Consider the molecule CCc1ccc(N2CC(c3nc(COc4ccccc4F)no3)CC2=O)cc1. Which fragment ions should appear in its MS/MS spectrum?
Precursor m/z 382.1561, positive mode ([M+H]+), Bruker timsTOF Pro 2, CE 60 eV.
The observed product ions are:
77.0395   27; 95.0295   39 "C6H4F+";
106.0659   37; 119.0720   32;
130.0657   27; 132.0812   39 "C9H10N+";
134.0969   100 "C9H12N+"; 188.1076   26
Ion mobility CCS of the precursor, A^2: 189.3
